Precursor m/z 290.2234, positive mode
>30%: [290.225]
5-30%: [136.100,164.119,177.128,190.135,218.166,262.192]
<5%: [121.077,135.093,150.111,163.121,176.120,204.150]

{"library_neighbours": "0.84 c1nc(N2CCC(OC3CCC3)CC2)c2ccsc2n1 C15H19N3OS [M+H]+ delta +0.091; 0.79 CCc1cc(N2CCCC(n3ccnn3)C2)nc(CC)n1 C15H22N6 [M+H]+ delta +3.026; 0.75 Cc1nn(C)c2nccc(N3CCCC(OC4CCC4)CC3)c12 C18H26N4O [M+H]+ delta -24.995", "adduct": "[M+H]+", "neutral_mass": "289.2154", "candidate_formulas": "C14H28FN3O2 (-1.5 ppm), C17H27N3O (+2.5 ppm), C15H32NO2P (-3.3 ppm); 6 CHNOPSFCl formulas within 10 ppm", "formula": "C17H27N3O", "fragments": "262.192 C15H24N3O+, 218.166 C13H20N3+, 204.150 C12H18N3+, 190.135 C11H16N3+, 176.120 C10H14N3+, 164.119 C9H14N3+, 136.100 C8H12N2+, 121.077 C7H9N2+", "groups": "piperidine; pyrimidine", "smiles": "CCc1cc(N2CCC(OC3CCC3)CC2)nc(CC)n1", "instrument": "Bruker timsTOF Pro 2", "collision_energy": "stepped 20/40/60 eV", "ccs": "179.1"}
